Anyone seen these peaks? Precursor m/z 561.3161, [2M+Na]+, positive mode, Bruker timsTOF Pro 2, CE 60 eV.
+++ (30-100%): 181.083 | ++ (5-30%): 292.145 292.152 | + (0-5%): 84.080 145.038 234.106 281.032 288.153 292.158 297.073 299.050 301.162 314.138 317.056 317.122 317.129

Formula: C14H23NO4. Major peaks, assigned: 292.152 C14H23NNaO4+. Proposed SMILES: C1CCCC(OCC(=O)N2CCCCC2C(=O)O)C1.
